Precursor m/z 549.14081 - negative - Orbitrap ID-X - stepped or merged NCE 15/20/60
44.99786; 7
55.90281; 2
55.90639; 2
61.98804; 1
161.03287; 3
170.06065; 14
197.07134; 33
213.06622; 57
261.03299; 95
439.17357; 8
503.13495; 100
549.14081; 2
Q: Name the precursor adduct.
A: [M+HCOO]-
Q: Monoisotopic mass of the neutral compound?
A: 504.1443
Q: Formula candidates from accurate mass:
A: C17H33Cl2F3N2O5S (-2.6 ppm), C24H23F3N4O3S (-3.4 ppm), C18H31ClF2N4O4S2 (-3.4 ppm), C19H23F3N6O5S (+4.6 ppm); 247 CHNOPSFCl formulas within 5 ppm
Q: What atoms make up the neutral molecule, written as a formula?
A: C24H23F3N4O3S
Q: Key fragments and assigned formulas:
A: 503.13495 C24H22F3N4O3S-
Q: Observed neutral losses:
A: CH2O2 (formic acid from the adduct) to 503.13495
Q: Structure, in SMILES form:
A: NC(=O)c1cc(-c2ccc(S(=O)(=O)C3CCC(Nc4ccc(C(F)(F)F)cn4)CC3)cc2)ccn1
Q: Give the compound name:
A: CCR6 inhibitor 1
